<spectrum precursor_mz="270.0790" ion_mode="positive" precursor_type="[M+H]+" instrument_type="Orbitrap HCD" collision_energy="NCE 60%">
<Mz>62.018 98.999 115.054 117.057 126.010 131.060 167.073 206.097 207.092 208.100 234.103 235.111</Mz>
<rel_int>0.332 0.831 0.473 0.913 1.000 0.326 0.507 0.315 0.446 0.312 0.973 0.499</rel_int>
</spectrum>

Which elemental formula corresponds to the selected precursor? C15H13ClN3+. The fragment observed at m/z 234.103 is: C15H12N3+. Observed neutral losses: Cl (a chlorine radical) to 235.111; ClH (hydrogen chloride) to 234.103. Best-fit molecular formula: C15H12ClN3. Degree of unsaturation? 11. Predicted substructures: aniline nitrogen, benzene ring, pyrazole, aryl chloride. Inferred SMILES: c1cc(Nc2cccc(-c3cn[nH]c3)c2)ccc1Cl. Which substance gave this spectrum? GKI-1.
